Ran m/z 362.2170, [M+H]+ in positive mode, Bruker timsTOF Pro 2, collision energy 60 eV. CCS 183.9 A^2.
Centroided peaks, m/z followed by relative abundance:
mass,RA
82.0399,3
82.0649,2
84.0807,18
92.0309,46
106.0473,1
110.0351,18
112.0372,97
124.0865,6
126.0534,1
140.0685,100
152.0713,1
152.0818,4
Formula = C16H26F3N5O
Smiles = CCCn1cc(NC(=O)N2CCC(CN(CC)CC(F)(F)F)C2)cn1
Name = 3-{[ethyl(2,2,2-trifluoroethyl)amino]methyl}-N-(1-propyl-1H-pyrazol-4-yl)pyrrolidine-1-carboxamide
